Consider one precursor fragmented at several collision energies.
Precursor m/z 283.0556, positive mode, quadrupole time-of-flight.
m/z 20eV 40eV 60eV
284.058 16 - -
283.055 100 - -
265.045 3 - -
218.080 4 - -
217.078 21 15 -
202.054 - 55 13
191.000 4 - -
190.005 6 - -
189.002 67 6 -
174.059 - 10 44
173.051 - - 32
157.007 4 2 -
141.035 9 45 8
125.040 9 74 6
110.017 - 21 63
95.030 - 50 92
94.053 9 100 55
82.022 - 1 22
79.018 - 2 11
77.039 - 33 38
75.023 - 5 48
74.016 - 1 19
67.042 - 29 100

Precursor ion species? [M+H]+
Assign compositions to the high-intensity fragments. 189.002 C7H6FO3S+, 125.040 C7H6FO+, 110.017 C6H3FO+, 95.030 C6H4F+, 94.053 C5H6N2+, 82.022 C5H3F+, 77.039 C6H5+, 75.023 C6H3+
What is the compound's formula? C12H11FN2O3S
SMILES: COc1cc(S(=O)(=O)Nc2ccccn2)ccc1F
